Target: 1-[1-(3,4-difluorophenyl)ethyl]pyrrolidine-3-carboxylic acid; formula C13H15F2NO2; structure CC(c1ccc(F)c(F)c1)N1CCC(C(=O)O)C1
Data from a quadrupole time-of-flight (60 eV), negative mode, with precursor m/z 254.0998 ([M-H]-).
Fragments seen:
73.008:47[C6H-] 93.015:100[C6H2F-] 113.021:7[C6H3F2-] 119.030:9[C8H4F-] 139.037:4[C8H5F2-] 166.046:6[C9H6F2N-]
CCS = 161.1
